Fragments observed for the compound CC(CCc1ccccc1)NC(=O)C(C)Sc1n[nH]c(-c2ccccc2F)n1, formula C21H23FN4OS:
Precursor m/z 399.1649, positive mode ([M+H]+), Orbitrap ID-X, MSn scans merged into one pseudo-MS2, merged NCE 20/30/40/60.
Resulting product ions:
58.9950 140
91.0542 456
122.0400 423
150.1276 535
164.0619 123
222.0497 999
250.0445 624
399.1642 200
